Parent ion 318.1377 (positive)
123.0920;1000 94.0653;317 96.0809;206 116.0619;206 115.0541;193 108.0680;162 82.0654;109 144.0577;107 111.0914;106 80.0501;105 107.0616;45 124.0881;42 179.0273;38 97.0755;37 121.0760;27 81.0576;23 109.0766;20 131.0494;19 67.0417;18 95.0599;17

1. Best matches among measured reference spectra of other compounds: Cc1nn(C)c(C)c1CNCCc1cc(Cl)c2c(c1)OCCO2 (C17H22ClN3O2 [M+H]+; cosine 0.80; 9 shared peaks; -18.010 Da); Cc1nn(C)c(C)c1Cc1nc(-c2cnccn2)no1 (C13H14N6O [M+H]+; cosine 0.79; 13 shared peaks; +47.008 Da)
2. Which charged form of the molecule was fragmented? [M+H]+
3. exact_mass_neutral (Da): 317.1295
4. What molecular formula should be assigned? C17H20ClN3O
5. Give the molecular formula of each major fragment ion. 123.0920 C7H11N2+, 116.0619 C9H8+, 115.0541 C9H7+, 111.0914 C6H11N2+, 108.0680 C6H8N2+, 94.0653 C6H8N+, 82.0654 C5H8N+, 80.0501 C5H6N+
6. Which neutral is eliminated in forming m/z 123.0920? C10H10ClNO
7. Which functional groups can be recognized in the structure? secondary amine; benzene ring; pyrazole; aryl chloride
8. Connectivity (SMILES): c1(C)nn(C)c(C)c1CNCC1=Cc2cc(Cl)ccc2OC1
9. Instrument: Bruker timsTOF Pro 2
10. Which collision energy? 60 eV
11. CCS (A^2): 167.2
